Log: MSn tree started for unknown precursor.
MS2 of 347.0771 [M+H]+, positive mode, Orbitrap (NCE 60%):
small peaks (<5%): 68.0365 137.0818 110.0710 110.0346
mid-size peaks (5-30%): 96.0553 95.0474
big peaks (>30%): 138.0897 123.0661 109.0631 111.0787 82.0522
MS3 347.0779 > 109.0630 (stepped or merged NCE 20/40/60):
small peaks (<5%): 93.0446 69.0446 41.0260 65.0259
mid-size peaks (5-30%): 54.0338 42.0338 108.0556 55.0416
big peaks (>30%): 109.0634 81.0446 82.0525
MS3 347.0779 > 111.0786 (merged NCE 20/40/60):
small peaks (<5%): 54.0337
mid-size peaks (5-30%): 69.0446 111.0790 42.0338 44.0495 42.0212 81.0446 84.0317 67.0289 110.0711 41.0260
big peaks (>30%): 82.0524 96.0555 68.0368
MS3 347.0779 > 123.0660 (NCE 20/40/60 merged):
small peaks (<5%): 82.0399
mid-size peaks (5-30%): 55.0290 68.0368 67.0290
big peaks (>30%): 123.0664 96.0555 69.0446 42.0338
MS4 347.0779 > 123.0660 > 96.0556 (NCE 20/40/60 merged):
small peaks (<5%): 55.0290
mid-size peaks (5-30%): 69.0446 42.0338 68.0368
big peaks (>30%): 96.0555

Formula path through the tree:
C13H14F3N4O2S+ -(C8H7F3NO2S)-> C5H7N3+
C13H14F3N4O2S+ -(C8H7F3O2S)-> C5H7N4+ -(CHN)-> C4H6N3+
Molecular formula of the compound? C13H13F3N4O2S. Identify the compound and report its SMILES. CN(C)c1ncc(NS(=O)(=O)c2cccc(C(F)(F)F)c2)cn1.
